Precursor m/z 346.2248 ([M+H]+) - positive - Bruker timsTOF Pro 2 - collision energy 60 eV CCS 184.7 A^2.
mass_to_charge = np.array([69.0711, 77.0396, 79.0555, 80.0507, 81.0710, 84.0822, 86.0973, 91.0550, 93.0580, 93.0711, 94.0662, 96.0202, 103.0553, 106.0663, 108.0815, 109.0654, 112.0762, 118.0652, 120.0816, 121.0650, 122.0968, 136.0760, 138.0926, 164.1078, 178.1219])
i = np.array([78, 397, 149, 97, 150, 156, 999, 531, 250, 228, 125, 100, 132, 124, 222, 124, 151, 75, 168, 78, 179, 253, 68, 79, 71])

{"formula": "C18H27N5O2", "smiles": "CCn1nncc1C(=O)N1CCC2(CC1)CC2C(=O)N1CCCCC1", "name": "6-(1-ethyl-1H-1,2,3-triazole-5-carbonyl)-1-(piperidine-1-carbonyl)-6-azaspiro[2.5]octane"}
